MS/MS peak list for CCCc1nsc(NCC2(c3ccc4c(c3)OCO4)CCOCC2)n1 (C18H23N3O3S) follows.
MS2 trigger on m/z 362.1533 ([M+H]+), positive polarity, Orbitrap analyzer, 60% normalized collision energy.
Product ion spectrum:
{"masses": [67.0540, 75.0009, 79.0539, 83.0489, 91.0540, 102.0369, 115.0540, 117.0696, 128.0618, 131.0853, 135.0438, 143.0490, 143.0853, 144.0586, 145.0645, 159.0802, 160.0517, 171.0803, 173.0596, 201.0910],
 "heights": [11, 44, 8, 7, 10, 47, 52, 29, 38, 14, 100, 23, 33, 42, 33, 7, 11, 13, 23, 7]}
